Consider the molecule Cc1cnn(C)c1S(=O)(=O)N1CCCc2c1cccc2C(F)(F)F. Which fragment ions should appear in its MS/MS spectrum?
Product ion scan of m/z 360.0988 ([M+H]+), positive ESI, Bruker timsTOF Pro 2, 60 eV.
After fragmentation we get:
68.0496:101 81.0442:234[C4H5N2+] 95.0606:290[C5H7N2+] 97.0766:784[C5H9N2+] 117.0577:122 130.0660:812 131.0737:663 133.0453:99[C9H6F+] 166.0443:93 180.0628:963 185.0441:199 200.0679:999[C10H9F3N+]
Collision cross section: 170.4
